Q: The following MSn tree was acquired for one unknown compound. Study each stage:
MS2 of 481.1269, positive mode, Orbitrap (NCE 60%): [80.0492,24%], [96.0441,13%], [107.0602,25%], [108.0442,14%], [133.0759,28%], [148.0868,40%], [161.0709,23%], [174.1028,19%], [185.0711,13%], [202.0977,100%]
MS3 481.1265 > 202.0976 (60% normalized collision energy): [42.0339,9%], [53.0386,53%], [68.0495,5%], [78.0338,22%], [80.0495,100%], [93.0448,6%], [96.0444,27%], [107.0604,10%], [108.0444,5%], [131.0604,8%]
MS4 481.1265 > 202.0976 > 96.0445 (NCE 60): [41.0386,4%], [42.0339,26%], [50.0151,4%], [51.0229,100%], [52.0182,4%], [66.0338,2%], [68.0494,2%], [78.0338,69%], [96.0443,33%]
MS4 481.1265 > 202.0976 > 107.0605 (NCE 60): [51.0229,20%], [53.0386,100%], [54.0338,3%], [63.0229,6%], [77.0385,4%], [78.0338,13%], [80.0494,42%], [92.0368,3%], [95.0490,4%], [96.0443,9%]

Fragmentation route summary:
C22H24ClF2N4O2S+ -(C11H12ClF2NOS)-> C11H12N3O+ -(C6H6N2)-> C5H6NO+
C22H24ClF2N4O2S+ -(C11H12ClF2NOS)-> C11H12N3O+ -(C5H5NO)-> C6H7N2+
1. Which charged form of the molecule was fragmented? [M+H]+
2. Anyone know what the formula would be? C22H23ClF2N4O2S
3. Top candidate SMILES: C(c1cn(-c2ncccc2CO)nc1C)N1CCC2(CC1)OCC(F)(F)c1cc(Cl)sc12
